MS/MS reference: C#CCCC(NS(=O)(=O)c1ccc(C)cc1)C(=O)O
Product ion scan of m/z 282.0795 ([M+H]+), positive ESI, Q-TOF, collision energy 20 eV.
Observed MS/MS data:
M/Z, INTENSITY
80.049, 0.32
82.065, 1.00
91.054, 0.10
127.063, 0.09
139.021, 0.10
142.048, 0.07
155.016, 0.16
236.076, 0.09
282.080, 0.32
Collision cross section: 156.1
